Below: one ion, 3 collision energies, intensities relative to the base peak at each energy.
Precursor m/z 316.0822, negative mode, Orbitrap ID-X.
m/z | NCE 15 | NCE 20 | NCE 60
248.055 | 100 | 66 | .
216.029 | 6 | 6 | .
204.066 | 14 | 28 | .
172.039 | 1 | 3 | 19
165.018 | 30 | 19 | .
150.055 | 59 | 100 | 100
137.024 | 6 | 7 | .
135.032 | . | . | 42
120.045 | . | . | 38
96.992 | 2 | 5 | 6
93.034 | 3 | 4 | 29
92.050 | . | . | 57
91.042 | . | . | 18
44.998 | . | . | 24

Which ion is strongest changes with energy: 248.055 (C12H10NO5-) at the low end, 150.055 (C8H8NO2-) at the high end.
ADDUCT	[M-H]-
FRAGMENTS	248.055 C12H10NO5-; 204.066 C11H10NO3-; 172.039 C10H6NO2-; 165.018 C8H5O4-; 150.055 C8H8NO2-; 135.032 C7H5NO2-; 120.045 C7H6NO-; 93.034 C6H5O-
FORMULA	C16H15NO6
SMILES	COC(=O)c1ccccc1NC(=O)C1C2C=CC(O2)C1C(=O)O
